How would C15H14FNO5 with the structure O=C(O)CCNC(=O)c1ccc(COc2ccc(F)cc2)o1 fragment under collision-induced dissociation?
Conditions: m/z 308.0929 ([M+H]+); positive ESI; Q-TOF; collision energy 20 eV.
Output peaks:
219.046/100 "C12H8FO3+", 236.073/3 "C12H11FNO3+", 248.072/28 "C13H11FNO3+", 290.083/34 "C15H13FNO4+", 308.092/7 "C15H15FNO5+"
Collision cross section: 171.7
